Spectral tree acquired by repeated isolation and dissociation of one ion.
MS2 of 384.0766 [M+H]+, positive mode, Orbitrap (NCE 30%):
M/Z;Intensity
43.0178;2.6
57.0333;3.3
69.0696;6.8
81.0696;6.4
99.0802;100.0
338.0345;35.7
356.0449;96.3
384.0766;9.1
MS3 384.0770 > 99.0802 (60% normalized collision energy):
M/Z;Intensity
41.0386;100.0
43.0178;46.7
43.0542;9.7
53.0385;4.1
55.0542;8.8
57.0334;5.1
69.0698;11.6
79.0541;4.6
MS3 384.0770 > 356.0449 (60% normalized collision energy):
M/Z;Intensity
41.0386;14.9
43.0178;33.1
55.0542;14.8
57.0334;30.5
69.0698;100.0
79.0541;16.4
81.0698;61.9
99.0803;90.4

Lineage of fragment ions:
C18H20Cl2NO4+ -(C12H9Cl2NO3)-> C6H11O+
C18H20Cl2NO4+ -(C2H4)-> C16H16Cl2NO4+
Molecular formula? C18H19Cl2NO4. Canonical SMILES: C1CC(Cn2cc(C(=O)OCC)c(=O)c3c(Cl)cc(Cl)cc32)CCO1. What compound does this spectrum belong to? ethyl 5,7-dichloro-1-[(oxan-4-yl)methyl]-4-oxo-1,4-dihydroquinoline-3-carboxylate.
